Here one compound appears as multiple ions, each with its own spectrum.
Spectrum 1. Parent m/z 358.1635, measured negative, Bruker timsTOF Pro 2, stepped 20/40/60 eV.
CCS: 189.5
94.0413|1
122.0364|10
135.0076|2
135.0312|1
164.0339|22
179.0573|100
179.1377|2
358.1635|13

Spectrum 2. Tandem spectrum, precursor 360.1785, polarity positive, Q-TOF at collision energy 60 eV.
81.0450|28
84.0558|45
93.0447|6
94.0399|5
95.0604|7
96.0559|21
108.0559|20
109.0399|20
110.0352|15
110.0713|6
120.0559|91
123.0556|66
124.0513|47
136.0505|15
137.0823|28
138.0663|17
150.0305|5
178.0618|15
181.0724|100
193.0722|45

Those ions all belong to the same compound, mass 359.1708 from 358.1635 as [M-H]-, 359.1712 from 360.1785 as [M+H]+.
Predicted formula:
C16H21N7O3
Annotate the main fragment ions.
from the [M+H]+ precursor, 181.0724 C7H9N4O2+; 124.0513 C5H6N3O+; 123.0556 C6H7N2O+; 120.0559 C6H6N3+; 84.0558 C3H6N3+
Please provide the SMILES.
CC(C)n1nccc1NC(=O)CCn1cnc2c1c(=O)n(C)c(=O)n2C
